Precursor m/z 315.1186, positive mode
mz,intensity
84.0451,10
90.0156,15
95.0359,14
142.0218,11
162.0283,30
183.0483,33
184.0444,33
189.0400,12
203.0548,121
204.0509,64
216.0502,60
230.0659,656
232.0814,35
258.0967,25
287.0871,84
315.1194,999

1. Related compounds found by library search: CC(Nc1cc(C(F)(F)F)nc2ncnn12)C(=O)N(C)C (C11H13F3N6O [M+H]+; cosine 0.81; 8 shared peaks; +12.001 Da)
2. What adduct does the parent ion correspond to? [M+H]+
3. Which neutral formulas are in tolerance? C8H19ClN6O5 (+2.5 ppm), C12H13F3N6O (+3.3 ppm), C13H21ClF2O4 (+5.3 ppm), C13H27ClO2S2 (-8.8 ppm), C12H19N4O4P (-9.8 ppm); 54 CHNOPSFCl formulas within 10 ppm
4. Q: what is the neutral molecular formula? C12H13F3N6O
5. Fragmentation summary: 287.0871 C10H10F3N6O+; 232.0814 C8H9F3N5+; 230.0659 C8H7F3N5+; 216.0502 C7H5F3N5+; 204.0509 C6H5F3N5+
6. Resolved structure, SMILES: CCN(c1cc(C(F)(F)F)nc2ncnn12)C1CCNC1=O
7. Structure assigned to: 3-{ethyl[5-(trifluoromethyl)-[1,2,4]triazolo[1,5-a]pyrimidin-7-yl]amino}pyrrolidin-2-one
8. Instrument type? Bruker timsTOF Pro 2
9. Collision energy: stepped 20/40/60 eV
10. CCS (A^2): 164.3
